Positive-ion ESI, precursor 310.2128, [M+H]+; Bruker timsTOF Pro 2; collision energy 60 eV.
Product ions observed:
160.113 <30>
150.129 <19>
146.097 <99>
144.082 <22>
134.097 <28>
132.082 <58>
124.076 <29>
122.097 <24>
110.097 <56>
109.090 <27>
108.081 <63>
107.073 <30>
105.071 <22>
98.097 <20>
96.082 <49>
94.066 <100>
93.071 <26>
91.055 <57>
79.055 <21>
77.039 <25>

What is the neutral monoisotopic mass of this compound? 309.2052
Composition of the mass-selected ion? C16H28N3O3+
Major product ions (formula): 146.097 C10H12N+, 132.082 C9H10N+, 110.097 C7H12N+, 108.081 C7H10N+, 107.073 C7H9N+, 96.082 C6H10N+, 94.066 C6H8N+, 91.055 C7H7+
What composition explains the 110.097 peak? C7H12N+
What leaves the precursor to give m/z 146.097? C6H16N2O3
Based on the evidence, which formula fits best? C16H27N3O3
RDB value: 5
What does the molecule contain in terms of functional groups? amide, tertiary amine, piperidine
Annotation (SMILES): C1COC(C2CCN(C)CC2)C1C(=O)NC1CN(C(C)=O)C1
What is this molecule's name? (2R,3S)-N-(1-acetylazetidin-3-yl)-2-(1-methylpiperidin-4-yl)oxolane-3-carboxamide
